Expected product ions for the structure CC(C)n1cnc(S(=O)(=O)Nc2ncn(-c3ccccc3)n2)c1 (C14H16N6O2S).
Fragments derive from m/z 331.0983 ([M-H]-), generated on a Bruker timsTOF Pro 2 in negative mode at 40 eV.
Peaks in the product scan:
(63.963 2) "O2S-"
(109.077 76) "C6H9N2-"
(131.049 9)
(144.057 3) "C8H6N3-"
(173.039 100) "C6H9N2O2S-"
(213.046 10)
(331.098 9) "C14H15N6O2S-"
CCS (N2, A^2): 182.3
